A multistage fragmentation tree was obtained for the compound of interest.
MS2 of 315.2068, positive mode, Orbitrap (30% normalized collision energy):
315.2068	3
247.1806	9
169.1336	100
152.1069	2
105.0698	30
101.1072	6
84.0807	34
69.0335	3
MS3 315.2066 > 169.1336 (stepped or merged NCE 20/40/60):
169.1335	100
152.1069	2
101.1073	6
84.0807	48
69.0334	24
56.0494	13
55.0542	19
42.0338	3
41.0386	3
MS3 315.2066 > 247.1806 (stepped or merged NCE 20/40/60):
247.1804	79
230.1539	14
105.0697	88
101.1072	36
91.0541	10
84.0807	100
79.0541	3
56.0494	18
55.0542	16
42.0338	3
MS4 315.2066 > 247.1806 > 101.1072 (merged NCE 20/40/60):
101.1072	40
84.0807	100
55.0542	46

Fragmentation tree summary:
C19H27N2O2+ -(C10H10O)-> C9H17N2O+
C19H27N2O2+ -(C4H4O)-> C15H23N2O+ -(C10H10O)-> C5H13N2+
1. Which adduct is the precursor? [M+H]+
2. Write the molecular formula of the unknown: C19H26N2O2
3. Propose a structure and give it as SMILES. CC(CC(=O)N1CCC(NC(=O)C2CC2)CC1)c1ccccc1
